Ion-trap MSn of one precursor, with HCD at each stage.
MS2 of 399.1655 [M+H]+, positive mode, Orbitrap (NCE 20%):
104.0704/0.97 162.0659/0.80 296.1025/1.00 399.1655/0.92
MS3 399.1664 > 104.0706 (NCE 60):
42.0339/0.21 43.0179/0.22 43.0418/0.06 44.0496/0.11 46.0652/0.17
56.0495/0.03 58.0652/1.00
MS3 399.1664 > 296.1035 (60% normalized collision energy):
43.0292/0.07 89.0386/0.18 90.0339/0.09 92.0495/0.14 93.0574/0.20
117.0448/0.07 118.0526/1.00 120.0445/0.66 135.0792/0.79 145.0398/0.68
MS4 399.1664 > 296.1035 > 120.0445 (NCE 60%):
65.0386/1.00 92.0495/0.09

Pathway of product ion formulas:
C20H23N4O5+ -(C16H13N3O3)-> C4H10NO2+
C20H23N4O5+ -(C4H9NO2)-> C16H14N3O3+
Q: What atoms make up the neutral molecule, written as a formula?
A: C20H22N4O5
Q: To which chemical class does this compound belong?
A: Depsides and depsidones
Q: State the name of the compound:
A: Camostat Mesilate
Q: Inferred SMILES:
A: CN(C)C(=O)COC(=O)Cc1ccc(OC(=O)c2ccc(N=C(N)N)cc2)cc1
